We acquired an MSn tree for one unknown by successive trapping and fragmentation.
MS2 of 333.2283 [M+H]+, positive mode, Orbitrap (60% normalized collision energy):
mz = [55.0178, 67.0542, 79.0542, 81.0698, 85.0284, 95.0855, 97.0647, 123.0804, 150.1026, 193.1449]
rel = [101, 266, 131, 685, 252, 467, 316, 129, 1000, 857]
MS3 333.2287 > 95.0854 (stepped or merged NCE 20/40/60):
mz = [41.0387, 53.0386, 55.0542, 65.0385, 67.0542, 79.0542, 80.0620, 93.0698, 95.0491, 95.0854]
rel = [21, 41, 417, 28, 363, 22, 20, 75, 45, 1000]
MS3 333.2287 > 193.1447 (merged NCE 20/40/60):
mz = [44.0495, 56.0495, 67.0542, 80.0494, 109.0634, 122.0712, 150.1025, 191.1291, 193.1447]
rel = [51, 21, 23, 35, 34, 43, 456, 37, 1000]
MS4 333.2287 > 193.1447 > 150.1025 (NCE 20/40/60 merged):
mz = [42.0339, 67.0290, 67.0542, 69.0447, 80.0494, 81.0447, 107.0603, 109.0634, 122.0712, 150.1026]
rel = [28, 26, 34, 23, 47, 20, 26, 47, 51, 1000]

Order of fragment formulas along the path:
C18H29N4O2+ -(C11H18N4O2)-> C7H11+
C18H29N4O2+ -(C8H12O2)-> C10H17N4+ -(C2H5N)-> C8H12N3+
Write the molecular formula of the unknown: C18H28N4O2. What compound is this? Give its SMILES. O=C(CCC1CCCCO1)N1CCN(c2cc(C3CC3)[nH]n2)CC1.
